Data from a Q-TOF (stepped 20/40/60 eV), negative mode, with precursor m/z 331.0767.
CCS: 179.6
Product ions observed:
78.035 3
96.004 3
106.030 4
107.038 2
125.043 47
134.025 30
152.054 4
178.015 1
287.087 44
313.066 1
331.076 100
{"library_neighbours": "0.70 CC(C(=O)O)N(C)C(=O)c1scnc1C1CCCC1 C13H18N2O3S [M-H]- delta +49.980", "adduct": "[M-H]-", "candidate_formulas": "C15H14FN4O2P (+0.4 ppm), C9H13F5N6S (-0.8 ppm), C16H16N2O4S (+2.7 ppm); 89 CHNOPSFCl formulas within 10 ppm", "formula": "C16H16N2O4S", "fragments": "287.087 C15H15N2O2S-; 152.054 C8H10NS-; 134.025 C7H4NO2-; 106.030 C6H4NO-", "smiles": "O=C(O)c1cc(NC(=O)c2scnc2C2CCCC2)ccc1O", "name": "5-(4-cyclopentyl-1,3-thiazole-5-amido)-2-hydroxybenzoic acid"}
